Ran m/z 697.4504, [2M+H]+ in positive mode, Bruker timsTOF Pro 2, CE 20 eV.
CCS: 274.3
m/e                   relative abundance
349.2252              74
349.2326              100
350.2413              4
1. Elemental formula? C20H29FN2O2
